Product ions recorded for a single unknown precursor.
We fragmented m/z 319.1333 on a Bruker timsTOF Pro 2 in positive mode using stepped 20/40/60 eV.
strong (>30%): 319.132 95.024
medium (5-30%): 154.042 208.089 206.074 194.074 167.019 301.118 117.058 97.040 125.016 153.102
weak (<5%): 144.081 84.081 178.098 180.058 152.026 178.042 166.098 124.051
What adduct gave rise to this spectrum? [M+H]+. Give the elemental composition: C16H19ClN4O. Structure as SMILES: Cc1ccc(Cl)cc1N1CCC(CNC(=O)c2cc[nH]n2)C1.
